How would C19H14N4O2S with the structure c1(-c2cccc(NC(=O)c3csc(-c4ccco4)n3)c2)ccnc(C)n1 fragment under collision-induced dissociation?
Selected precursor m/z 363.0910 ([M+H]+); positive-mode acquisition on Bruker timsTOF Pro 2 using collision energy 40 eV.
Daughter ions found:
# +++ 30-100%
177.996 [C8H4NO2S+], 212.083 [C12H10N3O+]
# ++ 5-30%
106.029, 124.022 [C6H6NS+], 144.045, 150.001 [C7H4NOS+], 152.017 [C7H6NOS+], 363.092 [C19H15N4O2S+]
# + 0-5%
179.993
CCS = 196.1
